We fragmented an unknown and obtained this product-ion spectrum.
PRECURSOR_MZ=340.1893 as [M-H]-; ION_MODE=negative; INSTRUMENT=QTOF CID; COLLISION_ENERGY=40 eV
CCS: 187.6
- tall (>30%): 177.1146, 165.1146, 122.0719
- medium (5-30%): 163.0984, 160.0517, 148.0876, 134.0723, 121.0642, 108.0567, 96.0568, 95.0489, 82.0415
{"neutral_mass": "341.1964", "precursor_ion": "C17H22N7O-", "fragments": "177.1146 C9H13N4-; 165.1146 C8H13N4-; 160.0517 C8H6N3O-; 148.0876 C8H10N3-; 134.0723 C7H8N3-; 122.0719 C6H8N3-; 108.0567 C5H6N3-; 96.0568 C4H6N3-", "formula": "C17H23N7O", "rdbe": "10", "groups": "tertiary amine; piperidine; pyrazole", "smiles": "Cc1nc(C2CCCCN2Cc2cc(-c3cnn(C)c3C)no2)n[nH]1"}
